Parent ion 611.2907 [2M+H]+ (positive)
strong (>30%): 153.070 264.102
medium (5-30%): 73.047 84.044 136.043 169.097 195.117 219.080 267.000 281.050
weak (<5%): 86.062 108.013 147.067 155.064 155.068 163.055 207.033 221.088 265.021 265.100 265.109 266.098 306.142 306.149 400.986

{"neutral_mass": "305.1409", "formula": "C12H23N3O4S", "smiles": "CC(C)N(CCCNC(=O)C1CCC(=O)N1)S(C)(=O)=O", "instrument": "Bruker timsTOF Pro 2", "collision_energy": "60 eV", "ccs": "229.6"}
